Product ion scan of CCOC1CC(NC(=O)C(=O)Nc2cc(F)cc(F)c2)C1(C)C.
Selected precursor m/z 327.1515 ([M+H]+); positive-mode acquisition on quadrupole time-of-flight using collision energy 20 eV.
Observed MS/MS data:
strong (>30%): 81.070 124.076 281.110 98.097
medium (5-30%): 96.081 327.152 79.055 134.061 130.047 201.047
weak (<5%): 106.065 108.082
